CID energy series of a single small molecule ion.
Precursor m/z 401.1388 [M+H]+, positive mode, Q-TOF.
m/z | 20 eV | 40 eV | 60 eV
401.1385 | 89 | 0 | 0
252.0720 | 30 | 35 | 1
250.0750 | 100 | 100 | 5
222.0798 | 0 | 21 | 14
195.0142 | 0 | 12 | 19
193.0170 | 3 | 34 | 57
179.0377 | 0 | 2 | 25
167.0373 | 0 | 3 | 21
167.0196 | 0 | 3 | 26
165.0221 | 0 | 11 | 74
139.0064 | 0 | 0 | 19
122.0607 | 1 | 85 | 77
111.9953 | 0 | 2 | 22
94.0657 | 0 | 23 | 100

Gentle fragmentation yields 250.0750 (C12H13ClN3O+) as the main ion, while stronger fragmentation makes 94.0657 (C6H8N+) the main ion.
formula: C20H21ClN4O3
smiles: CCN(CC(=O)Nc1ccccc1OC)Cc1cc(=O)n2cc(Cl)ccc2n1
